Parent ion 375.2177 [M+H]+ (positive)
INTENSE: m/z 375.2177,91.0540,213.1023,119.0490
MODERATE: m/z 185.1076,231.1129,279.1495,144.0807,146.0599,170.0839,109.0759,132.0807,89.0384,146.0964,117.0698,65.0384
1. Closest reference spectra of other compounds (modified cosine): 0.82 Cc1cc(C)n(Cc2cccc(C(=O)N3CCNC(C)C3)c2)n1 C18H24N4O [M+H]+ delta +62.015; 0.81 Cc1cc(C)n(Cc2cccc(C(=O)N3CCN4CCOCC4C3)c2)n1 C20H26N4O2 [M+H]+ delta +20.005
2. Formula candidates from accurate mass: C19H31FO6 (-0.1 ppm), C23H26N4O (-0.6 ppm), C12H31FN6O4S (-1.9 ppm), C13H32FN4O5P (+2.6 ppm), C12H29ClF2N8O (-4.5 ppm); 25 CHNOPSFCl formulas within 5 ppm
3. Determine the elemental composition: C23H26N4O
4. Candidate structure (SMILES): c1c(C)nn(Cc2cccc(C(=O)N3CC(N)C(c4ccccc4)C3)c2)c1C
5. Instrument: Orbitrap ID-X
6. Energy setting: NCE 20/30/60 merged
